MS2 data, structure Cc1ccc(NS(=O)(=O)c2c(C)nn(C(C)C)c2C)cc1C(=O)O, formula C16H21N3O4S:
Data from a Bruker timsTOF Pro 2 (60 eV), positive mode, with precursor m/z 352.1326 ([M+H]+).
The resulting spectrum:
104.050 (100), 105.058 (74), 96.069 (67), 159.023 (65), 77.039 (47), 106.066 (45), 95.061 (35), 143.028 (27), 132.045 (22), 133.053 (18), 78.046 (18), 97.076 (14), 123.092 (11), 78.034 (9), 138.116 (9), 111.056 (8)
